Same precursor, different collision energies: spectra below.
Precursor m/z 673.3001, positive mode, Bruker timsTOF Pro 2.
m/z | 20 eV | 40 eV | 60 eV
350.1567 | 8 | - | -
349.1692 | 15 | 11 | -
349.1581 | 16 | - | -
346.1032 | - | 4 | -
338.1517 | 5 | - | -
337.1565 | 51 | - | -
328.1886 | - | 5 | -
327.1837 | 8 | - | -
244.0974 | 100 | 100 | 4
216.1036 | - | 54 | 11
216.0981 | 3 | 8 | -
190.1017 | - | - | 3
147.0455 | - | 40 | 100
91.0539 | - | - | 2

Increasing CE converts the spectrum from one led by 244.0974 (C14H14NO3+) to one led by 147.0455 (C9H7O2+).
1. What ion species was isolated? [2M+H]+
2. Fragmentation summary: 337.1565 C20H21N2O3+; 244.0974 C14H14NO3+; 216.1036 C13H14NO2+; 147.0455 C9H7O2+
3. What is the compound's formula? C20H20N2O3
4. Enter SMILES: O=C(Nc1ccccc1)C1CCCN1C(=O)c1ccc2c(c1)CCO2
